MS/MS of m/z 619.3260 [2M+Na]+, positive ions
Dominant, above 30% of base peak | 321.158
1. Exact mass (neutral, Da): 298.1681
2. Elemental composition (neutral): C18H22N2O2
3. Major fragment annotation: 321.158 C18H22N2NaO2+
4. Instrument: Bruker timsTOF Pro 2
5. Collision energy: stepped 20/40/60 eV
6. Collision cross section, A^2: 240.9
